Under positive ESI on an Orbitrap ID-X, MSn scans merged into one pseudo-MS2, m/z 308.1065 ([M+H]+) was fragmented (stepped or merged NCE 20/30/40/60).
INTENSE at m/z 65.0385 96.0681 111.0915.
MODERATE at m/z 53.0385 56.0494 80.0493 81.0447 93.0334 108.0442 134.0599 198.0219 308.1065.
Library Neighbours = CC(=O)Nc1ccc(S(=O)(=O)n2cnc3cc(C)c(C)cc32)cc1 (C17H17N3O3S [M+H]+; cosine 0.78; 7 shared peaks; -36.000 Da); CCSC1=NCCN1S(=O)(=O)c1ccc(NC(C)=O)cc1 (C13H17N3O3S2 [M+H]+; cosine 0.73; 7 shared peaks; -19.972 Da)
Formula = C14H17N3O3S
Smiles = CCc1nc(C)cn1S(=O)(=O)c1ccc(NC(C)=O)cc1
